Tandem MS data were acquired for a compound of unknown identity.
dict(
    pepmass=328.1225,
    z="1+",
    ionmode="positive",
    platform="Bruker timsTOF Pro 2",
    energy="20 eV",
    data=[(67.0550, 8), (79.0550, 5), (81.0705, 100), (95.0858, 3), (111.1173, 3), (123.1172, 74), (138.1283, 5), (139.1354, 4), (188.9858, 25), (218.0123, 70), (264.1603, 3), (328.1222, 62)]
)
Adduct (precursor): [M+H]+. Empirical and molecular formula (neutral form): C15H21NO5S. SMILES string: COC(=O)c1coc(S(=O)(=O)N2CCCC3(CCCC3)C2)c1. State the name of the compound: methyl 5-{7-azaspiro[4.5]decane-7-sulfonyl}furan-3-carboxylate.
